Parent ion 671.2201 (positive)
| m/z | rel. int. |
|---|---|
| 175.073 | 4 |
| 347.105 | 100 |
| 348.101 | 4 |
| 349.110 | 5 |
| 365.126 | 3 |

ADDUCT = [2M+Na]+
FORMULA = C15H20N2O4S
SMILES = C=CCNS(=O)(=O)c1cccc(C(=O)NC2CCCOC2)c1
INSTRUMENT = Bruker timsTOF Pro 2
COLLISION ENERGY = 20 eV
CCS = 238.8
